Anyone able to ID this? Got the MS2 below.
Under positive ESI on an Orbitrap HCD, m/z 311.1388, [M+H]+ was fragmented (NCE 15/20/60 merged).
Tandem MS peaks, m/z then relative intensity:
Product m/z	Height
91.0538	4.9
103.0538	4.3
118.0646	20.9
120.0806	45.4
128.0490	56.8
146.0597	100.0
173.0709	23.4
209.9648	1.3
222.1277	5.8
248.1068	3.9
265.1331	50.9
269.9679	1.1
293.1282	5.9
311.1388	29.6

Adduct [M+H]+ -> M = 311.1388 - 1.0073 = 310.1315 Da
21 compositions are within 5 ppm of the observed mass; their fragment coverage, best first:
C18H18N2O3 -0.7 ppm, 99%
C12H19N6O2P +2.6 ppm, 98%
C8H16F2N8O3 +0.6 ppm, 92%
C15H19FN2O4 -4.4 ppm, 84%
Of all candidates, C18H18N2O3 explains the product ions best (-0.7 ppm, RDBE 11).
Fragment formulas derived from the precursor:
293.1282 C18H17N2O2+, loss of water (H2O)
265.1331 C17H17N2O+, loss of formic acid (or H2O + CO) (CH2O2)
173.0709 C10H9N2O+, loss of C8H10O2
146.0597 C9H8NO+, loss of C9H11NO2
128.0490 C9H6N+, loss of C9H13NO3
120.0806 C8H10N+, loss of C10H9NO3; phenylalanine immonium
118.0646 C8H8N+, loss of C10H11NO3
103.0538 C8H7+, loss of C10H12N2O3
91.0538 C7H7+, loss of C11H12N2O3; benzyl/tropylium
Annotation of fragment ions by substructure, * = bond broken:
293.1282 *C(=O)C(Cc1ccccc1)NC(=O)N1CCc2ccccc21
265.1331 *C(Cc1ccccc1)NC(=O)N1CCc2ccccc21
173.0709 *C(*)NC(=O)N1CCc2ccccc21
146.0597 *C(=O)N1CCc2ccccc21
Best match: N-(2,3-dihydro-1H-indol-1-ylcarbonyl)-L-phenylalanine (C18H18N2O3), SMILES O=C(O)C(Cc1ccccc1)NC(=O)N1CCc2ccccc21
